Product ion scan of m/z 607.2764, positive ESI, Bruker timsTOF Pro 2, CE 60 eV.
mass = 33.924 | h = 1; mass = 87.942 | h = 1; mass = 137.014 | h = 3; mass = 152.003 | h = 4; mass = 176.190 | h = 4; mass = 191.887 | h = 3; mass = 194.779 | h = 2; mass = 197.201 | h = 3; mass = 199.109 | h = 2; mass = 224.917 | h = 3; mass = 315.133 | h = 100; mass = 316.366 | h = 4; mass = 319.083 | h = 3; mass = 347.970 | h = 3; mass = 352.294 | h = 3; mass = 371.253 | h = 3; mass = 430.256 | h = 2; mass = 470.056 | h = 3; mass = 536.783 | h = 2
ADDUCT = [2M+Na]+
FORMULA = C16H16N6
SMILES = C=CCn1cc(Nc2cc(C)nc(-c3ccccn3)n2)cn1
